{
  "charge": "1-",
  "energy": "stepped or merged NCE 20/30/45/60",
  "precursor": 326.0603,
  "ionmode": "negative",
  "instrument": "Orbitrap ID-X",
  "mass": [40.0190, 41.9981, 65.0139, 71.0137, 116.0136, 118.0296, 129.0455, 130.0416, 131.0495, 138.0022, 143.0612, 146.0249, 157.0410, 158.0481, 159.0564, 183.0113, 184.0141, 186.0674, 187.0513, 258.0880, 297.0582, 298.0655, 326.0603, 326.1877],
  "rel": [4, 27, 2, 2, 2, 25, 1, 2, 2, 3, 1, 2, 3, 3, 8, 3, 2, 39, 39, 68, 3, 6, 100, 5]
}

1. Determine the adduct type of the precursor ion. [M-H]-
2. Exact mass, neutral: 327.0678
3. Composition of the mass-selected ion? C16H12N3O3S-
4. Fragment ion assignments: 298.0655 C15H12N3O2S-; 187.0513 C10H7N2O2-; 186.0674 C10H8N3O-; 159.0564 C9H7N2O-; 158.0481 C9H6N2O-; 138.0022 C6H4NOS-; 41.9981 CNO-; 40.0190 C2H2N-
5. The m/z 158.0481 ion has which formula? C9H6N2O-
6. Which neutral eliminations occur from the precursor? CO (carbon monoxide) to 298.0655
7. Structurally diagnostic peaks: 41.9981 = cyanate
8. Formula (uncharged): C16H13N3O3S
9. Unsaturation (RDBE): 12
10. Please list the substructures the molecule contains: amide; benzene ring; thiophene; pyrazole
11. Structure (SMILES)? O1COc2cc(-c3cc(C(=O)NCc4ccsc4)[nH]n3)ccc21
